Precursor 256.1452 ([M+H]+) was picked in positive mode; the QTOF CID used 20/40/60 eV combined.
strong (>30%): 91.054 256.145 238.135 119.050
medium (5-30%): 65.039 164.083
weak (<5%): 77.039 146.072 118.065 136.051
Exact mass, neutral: 255.1372
Which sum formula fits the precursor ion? C15H18N3O+
Ion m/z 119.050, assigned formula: C8H7O+
Key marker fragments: 77.039 = phenyl
Best-fit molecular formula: C15H17N3O
Predicted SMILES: Cc1ccc(C(=O)Nc2[nH]nc(C3CC3)c2C)cc1
Title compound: N-(3-cyclopropyl-4-methyl-1H-pyrazol-5-yl)-4-methylbenzamide
